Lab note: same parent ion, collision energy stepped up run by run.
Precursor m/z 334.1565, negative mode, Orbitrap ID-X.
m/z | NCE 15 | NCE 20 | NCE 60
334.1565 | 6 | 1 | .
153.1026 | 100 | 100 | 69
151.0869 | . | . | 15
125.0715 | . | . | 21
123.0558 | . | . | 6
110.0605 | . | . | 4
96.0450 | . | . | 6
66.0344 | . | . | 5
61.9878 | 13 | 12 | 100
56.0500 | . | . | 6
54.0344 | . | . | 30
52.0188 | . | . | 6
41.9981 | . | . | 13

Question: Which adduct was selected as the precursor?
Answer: [M-H]-
Question: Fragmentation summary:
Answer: 153.1026 C8H13N2O-, 151.0869 C8H11N2O-, 125.0715 C6H9N2O-, 54.0344 C3H4N-, 41.9981 CNO-
Question: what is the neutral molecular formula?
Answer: C17H22FN3O3
Question: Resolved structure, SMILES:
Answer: c1c(CNC(=O)N2CCCC2C(=O)NC2CC2)ccc(OC)c1F
